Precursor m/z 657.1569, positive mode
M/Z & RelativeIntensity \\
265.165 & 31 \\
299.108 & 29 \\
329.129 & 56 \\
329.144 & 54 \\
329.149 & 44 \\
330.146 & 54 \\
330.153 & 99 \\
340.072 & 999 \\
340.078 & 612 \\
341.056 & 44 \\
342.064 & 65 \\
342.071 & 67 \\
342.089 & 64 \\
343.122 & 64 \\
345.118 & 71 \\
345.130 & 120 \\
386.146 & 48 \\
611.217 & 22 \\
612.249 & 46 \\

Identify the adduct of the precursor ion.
[2M+Na]+
Formula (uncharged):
C15H15N3O3S
Give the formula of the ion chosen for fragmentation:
C30H30N6NaO6S2+
Rings/DBs:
10
MS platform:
Bruker timsTOF Pro 2
CE:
20 eV
CCS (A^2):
258.3
